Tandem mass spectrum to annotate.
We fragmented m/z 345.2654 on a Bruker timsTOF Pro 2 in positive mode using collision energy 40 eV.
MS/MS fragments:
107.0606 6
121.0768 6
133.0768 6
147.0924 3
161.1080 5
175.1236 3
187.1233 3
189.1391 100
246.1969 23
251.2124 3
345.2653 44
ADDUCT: [M+H]+
NEUTRAL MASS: 344.2576
PRECURSOR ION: C20H33N4O+
FORMULA: C20H32N4O
NAME: 3-[methyl({2-[1-(pyridin-4-yl)piperidin-4-yl]ethyl})amino]-1-(propan-2-yl)pyrrolidin-2-one
SMILES: CC(C)N1CCC(N(C)CCC2CCN(c3ccncc3)CC2)C1=O
